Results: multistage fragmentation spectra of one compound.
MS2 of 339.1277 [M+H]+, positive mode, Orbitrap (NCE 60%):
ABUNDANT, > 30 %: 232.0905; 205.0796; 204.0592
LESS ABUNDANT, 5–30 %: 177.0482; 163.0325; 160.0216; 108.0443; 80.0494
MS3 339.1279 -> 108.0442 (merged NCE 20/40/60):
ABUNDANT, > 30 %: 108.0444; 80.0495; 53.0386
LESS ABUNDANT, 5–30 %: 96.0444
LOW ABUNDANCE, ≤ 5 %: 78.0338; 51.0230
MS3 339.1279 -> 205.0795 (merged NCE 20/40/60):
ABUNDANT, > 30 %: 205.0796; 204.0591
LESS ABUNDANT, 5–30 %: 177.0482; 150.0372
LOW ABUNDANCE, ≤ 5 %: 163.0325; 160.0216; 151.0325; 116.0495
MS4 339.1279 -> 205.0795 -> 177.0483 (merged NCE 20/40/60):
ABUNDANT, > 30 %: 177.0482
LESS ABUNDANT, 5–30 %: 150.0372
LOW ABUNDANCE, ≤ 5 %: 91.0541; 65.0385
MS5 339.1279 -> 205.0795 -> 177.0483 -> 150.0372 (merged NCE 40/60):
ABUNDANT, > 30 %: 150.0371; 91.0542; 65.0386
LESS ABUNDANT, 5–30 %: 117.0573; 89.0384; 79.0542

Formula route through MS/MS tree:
C18H19N4OS+ -(C12H13N3S)-> C6H6NO+
FORMULA: C18H18N4OS
SMILES: c1cnc2c(c1)CN(c1ncnc3sc4c(c13)CCCC4)CCO2
